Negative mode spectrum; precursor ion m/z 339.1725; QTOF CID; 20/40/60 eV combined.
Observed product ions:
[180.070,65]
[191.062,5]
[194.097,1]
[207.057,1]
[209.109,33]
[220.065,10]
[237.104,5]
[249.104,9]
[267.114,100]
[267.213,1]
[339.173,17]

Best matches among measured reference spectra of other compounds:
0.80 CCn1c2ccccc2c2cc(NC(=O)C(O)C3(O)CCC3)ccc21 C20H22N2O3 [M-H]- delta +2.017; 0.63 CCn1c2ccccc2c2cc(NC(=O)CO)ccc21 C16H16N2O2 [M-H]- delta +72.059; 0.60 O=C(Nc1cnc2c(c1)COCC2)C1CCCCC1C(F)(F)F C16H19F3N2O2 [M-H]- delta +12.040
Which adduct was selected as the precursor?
[M-H]-
Neutral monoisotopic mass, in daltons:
340.1787
Molecular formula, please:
C20H24N2O3
Annotate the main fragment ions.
267.114 C16H15N2O2-; 209.109 C14H13N2-; 180.070 C12H8N2-
Compound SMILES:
CCn1c2ccccc2c2cc(NC(=O)C(O)C(C)(O)CC)ccc21
